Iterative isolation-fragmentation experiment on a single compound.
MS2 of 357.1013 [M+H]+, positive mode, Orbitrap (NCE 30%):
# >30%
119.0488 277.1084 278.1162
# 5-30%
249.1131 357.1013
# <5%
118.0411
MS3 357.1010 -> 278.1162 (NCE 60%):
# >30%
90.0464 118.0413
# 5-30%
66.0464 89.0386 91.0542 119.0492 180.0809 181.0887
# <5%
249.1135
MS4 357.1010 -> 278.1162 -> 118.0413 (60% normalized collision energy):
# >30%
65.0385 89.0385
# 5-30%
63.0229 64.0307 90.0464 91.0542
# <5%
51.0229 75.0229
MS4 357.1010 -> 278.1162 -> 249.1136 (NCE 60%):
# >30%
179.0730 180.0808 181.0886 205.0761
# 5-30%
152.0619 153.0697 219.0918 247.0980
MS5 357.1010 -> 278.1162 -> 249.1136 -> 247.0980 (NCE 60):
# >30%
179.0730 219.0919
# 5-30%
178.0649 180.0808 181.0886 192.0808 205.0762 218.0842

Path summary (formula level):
C17H17N4O3S+ -(CH3O2S)-> C16H14N4O+ -(C8H8N4)-> C8H6O+
C17H17N4O3S+ -(CH3O2S)-> C16H14N4O+ -(CHO)-> C15H13N4+ -(H2)-> C15H11N4+
Question: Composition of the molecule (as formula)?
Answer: C17H16N4O3S
Question: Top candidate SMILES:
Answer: CS(=O)(=O)Cc1ccc(C(=O)Nc2cccc(-c3ncn[nH]3)c2)cc1
